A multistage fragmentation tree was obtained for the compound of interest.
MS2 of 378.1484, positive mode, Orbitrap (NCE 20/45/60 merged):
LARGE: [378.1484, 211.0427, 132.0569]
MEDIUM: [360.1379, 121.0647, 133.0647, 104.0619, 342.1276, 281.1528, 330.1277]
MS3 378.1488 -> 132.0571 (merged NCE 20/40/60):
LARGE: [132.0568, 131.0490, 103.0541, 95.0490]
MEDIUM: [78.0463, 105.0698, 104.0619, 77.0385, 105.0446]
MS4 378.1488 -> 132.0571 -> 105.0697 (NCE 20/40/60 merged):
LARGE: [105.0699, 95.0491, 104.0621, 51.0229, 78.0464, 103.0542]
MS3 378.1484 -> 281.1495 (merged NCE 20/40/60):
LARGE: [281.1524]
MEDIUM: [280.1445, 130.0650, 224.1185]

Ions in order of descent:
C18H24N3O4S+ -(C9H16N3O3S)-> C9H8O+
Question: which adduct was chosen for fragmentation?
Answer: [M+H]+
Question: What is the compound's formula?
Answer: C18H23N3O4S
Question: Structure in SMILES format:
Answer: CCc1ccc(S(C)(=O)=O)cc1C(=O)Nc1cc(C2CCOCC2)[nH]n1
